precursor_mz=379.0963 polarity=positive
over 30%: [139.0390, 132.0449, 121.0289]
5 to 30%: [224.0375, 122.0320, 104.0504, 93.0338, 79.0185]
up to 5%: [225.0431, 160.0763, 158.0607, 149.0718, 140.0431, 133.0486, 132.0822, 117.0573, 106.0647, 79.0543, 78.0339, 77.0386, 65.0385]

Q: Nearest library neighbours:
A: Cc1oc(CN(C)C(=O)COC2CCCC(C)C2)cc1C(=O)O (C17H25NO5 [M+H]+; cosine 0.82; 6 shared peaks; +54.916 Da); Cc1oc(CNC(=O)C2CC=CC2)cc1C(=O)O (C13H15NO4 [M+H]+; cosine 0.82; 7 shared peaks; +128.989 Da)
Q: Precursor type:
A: [M+H]+
Q: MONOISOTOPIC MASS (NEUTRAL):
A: 378.0886
Q: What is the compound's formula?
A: C17H18N2O6S
Q: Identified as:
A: 5-({[4-(1,1-dioxo-1lambda6,2-thiazolidin-2-yl)phenyl]formamido}methyl)-2-methylfuran-3-carboxylic acid
Q: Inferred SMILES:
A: N(Cc1cc(C(=O)O)c(C)o1)C(=O)c1ccc(N2CCCS2(=O)=O)cc1
Q: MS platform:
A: Bruker timsTOF Pro 2
Q: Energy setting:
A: 60 eV
Q: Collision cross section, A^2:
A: 197.8
